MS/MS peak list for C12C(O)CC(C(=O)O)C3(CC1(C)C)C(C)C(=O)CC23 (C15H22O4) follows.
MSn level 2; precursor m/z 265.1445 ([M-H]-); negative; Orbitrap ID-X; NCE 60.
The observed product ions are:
high (>30%): m/z 57.0342 [C3H5O-]	83.0498 [C5H7O-]	99.0812 [C6H11O-]	147.0813 [C10H11O-]	163.1126 [C11H15O-]
mid (5-30%): m/z 41.0029 [C2HO-]	43.0186 [C2H3O-]	101.0243 [C4H5O3-]	107.0499 [C7H7O-]	109.0658 [C7H9O-]	121.0657 [C8H9O-]	123.0814 [C8H11O-]	148.0892 [C10H12O-]	165.1279 [C11H17O-]	187.1125 [C13H15O-]	203.1435 [C14H19O-]
